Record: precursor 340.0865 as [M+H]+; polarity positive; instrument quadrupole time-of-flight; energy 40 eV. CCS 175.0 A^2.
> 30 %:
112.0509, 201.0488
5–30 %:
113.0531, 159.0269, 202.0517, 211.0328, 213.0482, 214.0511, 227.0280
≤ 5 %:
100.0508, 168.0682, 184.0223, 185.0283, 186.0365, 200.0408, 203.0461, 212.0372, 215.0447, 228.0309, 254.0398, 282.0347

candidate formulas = C16H13N5O2S (+0.7 ppm), C8H17F3N3O6P (-4.4 ppm), C9H13F3N7O2P (-8.3 ppm); 89 CHNOPSFCl formulas within 10 ppm
formula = C16H13N5O2S
fragments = 227.0280 C12H7N2OS+; 213.0482 C12H9N2S+; 211.0328 C12H7N2S+; 201.0488 C11H9N2S+; 186.0365 C11H8NS+; 184.0223 C11H6NS+; 112.0509 C4H6N3O+; 100.0508 C3H6N3O+
groups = amide, benzene ring, thiazole
smiles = Cn1cnn(CC(=O)Nc2nc3c(ccc4ccccc43)s2)c1=O
name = 2-(4-methyl-5-oxo-4,5-dihydro-1H-1,2,4-triazol-1-yl)-N-{naphtho[1,2-d][1,3]thiazol-2-yl}acetamide
